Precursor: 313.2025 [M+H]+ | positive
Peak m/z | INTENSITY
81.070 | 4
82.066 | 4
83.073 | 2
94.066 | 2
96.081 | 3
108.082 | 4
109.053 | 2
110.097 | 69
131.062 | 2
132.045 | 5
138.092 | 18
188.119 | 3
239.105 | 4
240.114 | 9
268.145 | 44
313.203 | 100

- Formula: C18H24N4O
- Compound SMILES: CN(C)Cc1ccc(-c2noc(C34CCCN(CC3)C4)n2)cc1
- Molecule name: {[4-(5-{1-azabicyclo[3.2.1]octan-5-yl}-1,2,4-oxadiazol-3-yl)phenyl]methyl}dimethylamine
- MS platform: Bruker timsTOF Pro 2
- Collision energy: 20/40/60 eV combined
- Collision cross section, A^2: 192.2
